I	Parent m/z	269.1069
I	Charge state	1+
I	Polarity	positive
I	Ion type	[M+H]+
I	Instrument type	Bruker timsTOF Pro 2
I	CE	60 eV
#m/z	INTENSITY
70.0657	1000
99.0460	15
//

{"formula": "C11H16N4O2S", "fragments": "70.0657 C4H8N+", "diagnostic_ions": "70.0657 = pyrrolinium (proline/pyrrolidine immonium)", "name": "1-(2-methylpropanoyl)-N-(1,3,4-thiadiazol-2-yl)pyrrolidine-2-carboxamide", "smiles": "CC(C)C(=O)N1CCCC1C(=O)Nc1nncs1"}
